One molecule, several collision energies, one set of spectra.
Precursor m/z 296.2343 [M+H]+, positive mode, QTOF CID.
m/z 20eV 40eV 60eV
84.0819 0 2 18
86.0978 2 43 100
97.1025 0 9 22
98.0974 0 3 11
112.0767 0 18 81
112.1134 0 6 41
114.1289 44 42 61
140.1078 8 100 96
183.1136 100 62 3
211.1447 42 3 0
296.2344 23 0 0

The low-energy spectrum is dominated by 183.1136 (C9H15N2O2+), the high-energy spectrum by 86.0978 (C5H12N+).
{"fragments": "211.1447 C11H19N2O2+; 183.1136 C9H15N2O2+; 140.1078 C8H14NO+; 114.1289 C7H16N+; 112.1134 C7H14N+; 112.0767 C6H10NO+; 98.0974 C6H12N+; 97.1025 C7H13+", "formula": "C16H29N3O2", "smiles": "C1(C)CC(C)CN(C(=O)NCCC(=O)N2CCCCC2)C1"}
